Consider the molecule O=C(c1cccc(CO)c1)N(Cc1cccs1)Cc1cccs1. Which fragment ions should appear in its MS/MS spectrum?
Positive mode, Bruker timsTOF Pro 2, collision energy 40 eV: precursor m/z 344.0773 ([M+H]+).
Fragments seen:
97.011	100
135.044	24
89.039	6
105.034	3
107.049	2
Ion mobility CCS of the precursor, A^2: 260.5
